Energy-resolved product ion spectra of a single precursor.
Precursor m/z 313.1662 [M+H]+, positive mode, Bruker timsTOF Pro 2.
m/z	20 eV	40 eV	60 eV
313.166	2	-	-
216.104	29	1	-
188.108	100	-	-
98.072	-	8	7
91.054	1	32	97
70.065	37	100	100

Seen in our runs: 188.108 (C12H14NO+) tops the low-energy scan, 70.065 (C4H8N+) tops the high-energy scan.
Question: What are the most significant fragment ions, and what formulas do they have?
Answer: 216.104 C13H14NO2+; 188.108 C12H14NO+; 91.054 C7H7+; 70.065 C4H8N+
Question: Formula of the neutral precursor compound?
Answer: C17H20N4O2
Question: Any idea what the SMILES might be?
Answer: Cc1cc(NC(=O)C2CCCN2C(=O)Cc2ccccc2)[nH]n1
